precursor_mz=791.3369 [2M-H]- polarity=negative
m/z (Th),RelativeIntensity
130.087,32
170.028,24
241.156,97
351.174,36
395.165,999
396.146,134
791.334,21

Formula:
C19H28N2O5S
Index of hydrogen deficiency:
7
Assigned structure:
CCC(C)C(NC(=O)C1CCN(S(=O)(=O)Cc2ccccc2)CC1)C(=O)O
Instrument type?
Bruker timsTOF Pro 2
Which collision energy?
stepped 20/40/60 eV
Collision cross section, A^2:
273.6
